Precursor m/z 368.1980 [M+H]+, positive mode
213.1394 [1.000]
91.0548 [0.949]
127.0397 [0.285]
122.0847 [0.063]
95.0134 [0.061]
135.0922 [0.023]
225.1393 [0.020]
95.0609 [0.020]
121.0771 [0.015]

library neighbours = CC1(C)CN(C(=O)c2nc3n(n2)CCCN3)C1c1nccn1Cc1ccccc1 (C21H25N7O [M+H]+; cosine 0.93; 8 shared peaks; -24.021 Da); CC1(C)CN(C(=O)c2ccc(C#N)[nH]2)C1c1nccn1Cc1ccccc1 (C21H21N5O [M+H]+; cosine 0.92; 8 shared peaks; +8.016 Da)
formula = C21H25N3O3
smiles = COC(=O)C1(C(=O)N2CC(C)(C)C2c2nccn2Cc2ccccc2)CC1
name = methyl 1-[2-(1-benzyl-1H-imidazol-2-yl)-3,3-dimethylazetidine-1-carbonyl]cyclopropane-1-carboxylate
instrument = Bruker timsTOF Pro 2
collision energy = 40 eV
ccs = 186.6
